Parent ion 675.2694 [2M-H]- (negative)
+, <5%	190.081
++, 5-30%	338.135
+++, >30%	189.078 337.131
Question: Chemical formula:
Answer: C18H18N4O3
Question: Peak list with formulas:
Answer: 337.131 C18H17N4O3-, 189.078 C9H9N4O-
Question: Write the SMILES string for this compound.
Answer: Cc1cc2ncc(C(=O)NCC(C(=O)O)c3ccccc3)c(C)n2n1
Question: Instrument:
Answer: Bruker timsTOF Pro 2
Question: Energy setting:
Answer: 20 eV
Question: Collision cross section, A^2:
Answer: 254.9
